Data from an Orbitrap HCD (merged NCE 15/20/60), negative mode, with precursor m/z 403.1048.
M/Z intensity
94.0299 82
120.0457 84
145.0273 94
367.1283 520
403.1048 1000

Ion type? [M+Cl]-. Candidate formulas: C18H19F3N2O3 (+1.7 ppm), C10H18F2N8O5 (-3.9 ppm), C12H21F5N2O5 (-4.5 ppm); 51 CHNOPSFCl formulas within 5 ppm. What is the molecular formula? C18H19F3N2O3. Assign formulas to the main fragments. 367.1283 C18H18F3N2O3-, 145.0273 C7H4F3-, 120.0457 C7H6NO-, 94.0299 C5H4NO-. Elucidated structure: COCCn1cc(C(=O)NC(C)c2cccc(C(F)(F)F)c2)ccc1=O.
